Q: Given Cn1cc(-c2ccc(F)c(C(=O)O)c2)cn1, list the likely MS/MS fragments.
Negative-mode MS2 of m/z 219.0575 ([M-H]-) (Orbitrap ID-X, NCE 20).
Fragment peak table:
strong (>30%): 175.067
medium (5-30%): 148.056 155.061
weak (<5%): 219.058
